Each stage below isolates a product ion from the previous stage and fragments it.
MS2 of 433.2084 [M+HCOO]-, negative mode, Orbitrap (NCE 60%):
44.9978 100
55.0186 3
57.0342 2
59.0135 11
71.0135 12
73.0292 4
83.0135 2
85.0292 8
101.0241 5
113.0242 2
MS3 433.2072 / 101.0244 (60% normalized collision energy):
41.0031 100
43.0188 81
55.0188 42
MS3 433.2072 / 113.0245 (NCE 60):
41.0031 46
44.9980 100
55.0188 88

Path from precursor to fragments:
C20H33O10-, minus C16H28O7 gives C4H5O3-
C20H33O10-, minus C15H28O7 gives C5H5O3-
- Deduce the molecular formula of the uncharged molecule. C19H32O8
- Any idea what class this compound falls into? Terpene glycosides
- Putative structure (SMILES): CC(=O)CCC1=C(C)C(OC2OC(CO)C(O)C(O)C2O)C(O)CC1(C)C
